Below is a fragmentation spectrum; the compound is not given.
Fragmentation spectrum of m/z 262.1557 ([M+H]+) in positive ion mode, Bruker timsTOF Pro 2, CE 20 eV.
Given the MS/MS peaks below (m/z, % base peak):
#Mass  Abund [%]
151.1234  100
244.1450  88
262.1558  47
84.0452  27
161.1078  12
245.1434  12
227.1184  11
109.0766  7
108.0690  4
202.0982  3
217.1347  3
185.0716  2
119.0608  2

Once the [M+H]+ adduct is accounted for, M = 262.1557 - 1.0073 = 261.1484 Da.
There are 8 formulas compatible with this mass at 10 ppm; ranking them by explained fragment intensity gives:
C14H19N3O2 +2.7 ppm, 81%
C7H16FN9O +8.6 ppm, 48%
C9H20ClN7 +5.9 ppm, 43%
Peak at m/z 217.1347: consistent with C13H17N2O+ from C14H19N3O2, impossible for C7H16FN9O.
Formula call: C14H19N3O2 | +2.7 ppm | RDBE 7
What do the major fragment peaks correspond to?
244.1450 C14H18N3O+, loss of water (H2O)
227.1184 C14H15N2O+, loss of H5NO
217.1347 C13H17N2O+, loss of formamide (or NH3 + CO) (CH3NO)
202.0982 C11H12N3O+, loss of C3H8O
161.1078 C10H13N2+, loss of C4H7NO2
151.1234 C9H15N2+, loss of C5H5NO2
109.0766 C6H9N2+, loss of C8H11NO2
108.0690 C6H8N2+, loss of C8H12NO2
84.0452 C4H6NO+, loss of C10H14N2O
Final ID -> c1(NCCC)ccccc1NC(=O)C1CCC(=O)N1 | C14H19N3O2
